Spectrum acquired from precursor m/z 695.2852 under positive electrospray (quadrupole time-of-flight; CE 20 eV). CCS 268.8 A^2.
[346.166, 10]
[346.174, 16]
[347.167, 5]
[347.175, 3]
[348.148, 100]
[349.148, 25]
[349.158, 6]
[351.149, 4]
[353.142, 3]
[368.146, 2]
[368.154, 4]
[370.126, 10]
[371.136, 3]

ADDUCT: [2M+H]+
FORMULA: C19H17N5O2
